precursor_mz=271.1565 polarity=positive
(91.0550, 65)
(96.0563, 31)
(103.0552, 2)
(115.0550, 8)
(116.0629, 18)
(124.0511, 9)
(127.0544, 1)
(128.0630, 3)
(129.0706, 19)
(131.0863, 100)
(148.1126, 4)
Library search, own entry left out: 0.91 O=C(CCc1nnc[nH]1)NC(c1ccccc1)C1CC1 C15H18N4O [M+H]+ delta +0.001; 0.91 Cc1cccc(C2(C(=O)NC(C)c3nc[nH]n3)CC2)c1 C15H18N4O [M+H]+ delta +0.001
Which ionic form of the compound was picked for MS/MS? [M+H]+
Which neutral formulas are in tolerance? C9H20F2N4O3 (-4.2 ppm), C15H18N4O (+4.3 ppm), C11H23FO6 (+5.0 ppm), C7H22N6O3S (+6.7 ppm), C12H22N4OS (-8.2 ppm); 14 CHNOPSFCl formulas within 10 ppm
What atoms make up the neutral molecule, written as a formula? C15H18N4O
Fragment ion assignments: 148.1126 C10H14N+; 131.0863 C10H11+; 129.0706 C10H9+; 124.0511 C5H6N3O+; 116.0629 C9H8+; 115.0550 C9H7+; 96.0563 C4H6N3+; 91.0550 C7H7+
Assigned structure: CCC1c2ccccc2CN1C(=O)Cc1nc(C)n[nH]1
Instrument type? Bruker timsTOF Pro 2
Which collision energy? 40 eV
